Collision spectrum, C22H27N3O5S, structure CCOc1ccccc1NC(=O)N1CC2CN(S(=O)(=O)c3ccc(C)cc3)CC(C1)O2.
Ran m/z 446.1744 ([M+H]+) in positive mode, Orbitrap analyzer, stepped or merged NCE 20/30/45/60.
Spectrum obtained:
strong (>30%): 109.0645 [C7H9O+] 119.0601 [C7H7N2+] 155.0160 [C7H7O2S+] 283.1112 [C13H19N2O3S+] 309.0906 [C14H17N2O4S+] 327.1008 446.1729 [C22H28N3O5S+]
medium (5-30%): 91.0539 [C7H7+]
